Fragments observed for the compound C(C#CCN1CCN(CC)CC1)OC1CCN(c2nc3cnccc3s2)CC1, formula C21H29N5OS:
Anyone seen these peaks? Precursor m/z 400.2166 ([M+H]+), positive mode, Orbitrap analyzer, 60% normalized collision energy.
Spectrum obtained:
abundant [over 30%]:
70.0649 [C4H8N+]; 72.0805 [C4H10N+]; 84.0805 [C5H10N+]; 127.1227 [C7H15N2+]; 164.0275 [C7H6N3S+]; 218.0746 [C11H12N3S+]; 234.0696 [C11H12N3OS+]; 288.1166 [C15H18N3OS+]
less abundant [5 to 30%]:
58.0649 [C3H8N+]; 99.0914 [C5H11N2+]; 112.0992 [C6H12N2+]; 190.0432 [C9H8N3S+]
